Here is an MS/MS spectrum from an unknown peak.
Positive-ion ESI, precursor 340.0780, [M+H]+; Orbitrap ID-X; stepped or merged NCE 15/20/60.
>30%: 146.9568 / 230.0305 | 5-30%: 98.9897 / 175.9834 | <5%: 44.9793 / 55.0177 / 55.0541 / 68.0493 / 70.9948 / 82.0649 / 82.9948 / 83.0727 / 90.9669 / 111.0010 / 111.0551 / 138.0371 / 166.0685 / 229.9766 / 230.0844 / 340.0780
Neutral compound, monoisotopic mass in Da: 339.0711. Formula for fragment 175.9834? C5H6NO2S2+. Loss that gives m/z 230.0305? C5H6N2O. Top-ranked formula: C14H17N3O3S2. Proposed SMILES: Cc1ccc(OC2CCCN(S(=O)(=O)c3cccs3)C2)nn1.
